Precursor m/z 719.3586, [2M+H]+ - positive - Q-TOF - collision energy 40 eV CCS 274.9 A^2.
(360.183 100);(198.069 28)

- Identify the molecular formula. C21H21N5O
- Annotated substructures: amide; primary amine; aniline nitrogen; benzene ring; pyrrolidine
- What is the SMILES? NC1CN(C(=O)c2cccc(Nc3cnccn3)c2)CC1c1ccccc1
